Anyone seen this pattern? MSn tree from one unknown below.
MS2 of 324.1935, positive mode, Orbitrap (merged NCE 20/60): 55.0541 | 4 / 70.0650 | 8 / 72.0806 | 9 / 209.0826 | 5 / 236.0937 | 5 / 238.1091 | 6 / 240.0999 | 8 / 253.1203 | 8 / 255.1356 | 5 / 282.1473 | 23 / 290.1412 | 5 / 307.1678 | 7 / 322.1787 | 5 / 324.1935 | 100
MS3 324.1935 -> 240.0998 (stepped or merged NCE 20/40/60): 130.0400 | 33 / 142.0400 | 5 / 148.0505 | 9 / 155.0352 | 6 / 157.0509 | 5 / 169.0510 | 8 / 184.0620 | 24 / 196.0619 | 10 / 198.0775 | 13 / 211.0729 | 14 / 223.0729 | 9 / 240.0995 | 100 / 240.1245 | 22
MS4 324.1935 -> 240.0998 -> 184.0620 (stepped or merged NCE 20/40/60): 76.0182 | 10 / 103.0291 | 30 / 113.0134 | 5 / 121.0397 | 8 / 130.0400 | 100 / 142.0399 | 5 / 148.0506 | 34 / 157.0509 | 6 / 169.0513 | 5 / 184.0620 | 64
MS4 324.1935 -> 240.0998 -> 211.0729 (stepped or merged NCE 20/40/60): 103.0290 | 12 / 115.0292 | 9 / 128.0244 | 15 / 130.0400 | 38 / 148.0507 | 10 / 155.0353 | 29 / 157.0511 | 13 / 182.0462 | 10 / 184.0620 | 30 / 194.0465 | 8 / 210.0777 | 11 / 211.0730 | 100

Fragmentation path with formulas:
C17H22N7+ -(C6H12)-> C11H10N7+ -(C2H4N2)-> C9H6N5+
C17H22N7+ -(C6H12)-> C11H10N7+ -(CH3N)-> C10H7N6+
Adduct: [M+H]+
Formula: C17H21N7
Class: Organoheterocyclic compounds > Diazanaphthalenes > Naphthyridines
Smiles: N#Cc1c(N2CCCC2)nc(N)c2c(N)nc(N3CCCC3)cc12
